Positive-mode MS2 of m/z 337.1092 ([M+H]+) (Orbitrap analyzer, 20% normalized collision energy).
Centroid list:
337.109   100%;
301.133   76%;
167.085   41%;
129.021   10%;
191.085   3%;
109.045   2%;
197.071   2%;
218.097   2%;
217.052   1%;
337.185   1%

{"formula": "C20H17ClN2O", "name": "N-(2-chloropyridin-3-yl)-3,3-diphenylpropanamide", "smiles": "O=C(CC(c1ccccc1)c1ccccc1)Nc1cccnc1Cl"}
